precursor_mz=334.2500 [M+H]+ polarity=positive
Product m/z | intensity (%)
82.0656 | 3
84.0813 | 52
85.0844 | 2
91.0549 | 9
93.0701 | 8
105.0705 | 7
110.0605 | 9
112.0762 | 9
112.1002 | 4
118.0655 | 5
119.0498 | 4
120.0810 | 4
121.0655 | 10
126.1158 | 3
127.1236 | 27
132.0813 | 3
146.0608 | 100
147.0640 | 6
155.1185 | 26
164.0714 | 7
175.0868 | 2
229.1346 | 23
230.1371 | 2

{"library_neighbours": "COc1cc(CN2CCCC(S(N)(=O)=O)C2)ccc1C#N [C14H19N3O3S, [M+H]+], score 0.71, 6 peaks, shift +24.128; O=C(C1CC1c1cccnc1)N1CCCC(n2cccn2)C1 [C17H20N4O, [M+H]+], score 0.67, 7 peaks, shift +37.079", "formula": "C19H31N3O2", "fragments": "229.1346 C14H17N2O+, 155.1185 C8H15N2O+, 146.0608 C9H8NO+, 127.1236 C7H15N2+, 84.0813 C5H10N+", "diagnostic_ions": "91.0549 = benzyl/tropylium; 84.0813 = tetrahydropyridinium (piperidine type)", "rdbe": "6", "smiles": "CN(C)C1CCCN(C(=O)NCc2ccccc2COC(C)C)C1", "instrument": "Bruker timsTOF Pro 2", "collision_energy": "40 eV", "ccs": "178.9"}
